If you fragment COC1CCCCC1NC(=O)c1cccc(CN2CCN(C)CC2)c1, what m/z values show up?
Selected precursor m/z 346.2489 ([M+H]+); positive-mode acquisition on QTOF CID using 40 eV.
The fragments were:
strong (>30%): 119.050
medium (5-30%): 217.134 98.085 91.055 99.092 214.123 174.092 111.081 136.076
weak (<5%): 70.066 134.060 314.223 81.071 216.139 97.077 186.092
